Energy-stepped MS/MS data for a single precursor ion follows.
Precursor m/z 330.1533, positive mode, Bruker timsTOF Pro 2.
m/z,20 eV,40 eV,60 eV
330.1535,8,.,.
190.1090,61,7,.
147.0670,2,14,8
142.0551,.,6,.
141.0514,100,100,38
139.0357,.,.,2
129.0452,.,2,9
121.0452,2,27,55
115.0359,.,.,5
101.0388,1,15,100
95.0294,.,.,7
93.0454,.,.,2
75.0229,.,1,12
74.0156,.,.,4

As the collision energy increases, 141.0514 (C8H7F2+) gives way to 101.0388 (C8H5+) as the dominant ion.
{"adduct": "[M+H]+", "formula": "C17H17F2N5", "smiles": "CC(c1ccc(F)cc1F)N1CCN(c2nccnc2C#N)CC1"}
